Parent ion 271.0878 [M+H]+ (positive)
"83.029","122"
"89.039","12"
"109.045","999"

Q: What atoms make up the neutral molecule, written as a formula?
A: C15H11FN2O2
Q: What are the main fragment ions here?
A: 109.045 C7H6F+
Q: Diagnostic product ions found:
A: 109.045 = fluorobenzyl
Q: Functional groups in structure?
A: benzene ring, aryl fluoride
Q: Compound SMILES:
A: Fc1ccc(COc2ccccc2-c2nnco2)cc1
Q: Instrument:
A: Bruker timsTOF Pro 2
Q: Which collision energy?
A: stepped 20/40/60 eV
Q: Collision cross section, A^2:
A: 154.0
